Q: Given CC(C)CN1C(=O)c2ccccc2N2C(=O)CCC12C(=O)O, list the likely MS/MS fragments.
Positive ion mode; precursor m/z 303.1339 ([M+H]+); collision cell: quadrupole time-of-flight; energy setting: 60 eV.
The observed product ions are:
{"mzs": [77.0385,102.0344,103.0544,104.0495,105.0339,128.0498,129.0454,130.0290,130.0656,156.0453,158.0603,186.0549],
 "intensities": [23,5,20,4,10,9,8,8,100,3,29,3],
 "annotation": ["C6H5+","C7H4N+","","C7H6N+","C7H5O+","C9H6N+","","C8H4NO+","C9H8N+","C10H6NO+","C10H8NO+","C11H8NO2+"]}
CCS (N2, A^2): 164.1
